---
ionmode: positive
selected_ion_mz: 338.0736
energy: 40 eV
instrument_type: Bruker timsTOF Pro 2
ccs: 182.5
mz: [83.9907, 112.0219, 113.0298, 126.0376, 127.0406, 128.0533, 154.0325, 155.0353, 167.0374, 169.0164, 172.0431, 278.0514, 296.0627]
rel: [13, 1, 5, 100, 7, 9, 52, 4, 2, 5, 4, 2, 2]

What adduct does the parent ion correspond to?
[M+H]+
Possible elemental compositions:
C15H16ClN3O2S (+3.4 ppm), C11H6F3N9O (+4.7 ppm), C10H13F6N3OS (-6.0 ppm), C11H20N3O3PS2 (-6.1 ppm); 96 CHNOPSFCl formulas within 10 ppm
Formula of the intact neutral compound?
C15H16ClN3O2S
Annotate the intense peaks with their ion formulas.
169.0164 C7H6ClN2O+, 154.0325 C7H8NOS+, 128.0533 C6H10NS+, 126.0376 C6H8NS+, 83.9907 C3H2NS+
Which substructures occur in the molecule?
amide; benzene ring; thiazole; aryl chloride
Structure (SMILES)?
CC(=O)Nc1ccc(Cl)cc1NC(=O)c1cnc(C(C)C)s1
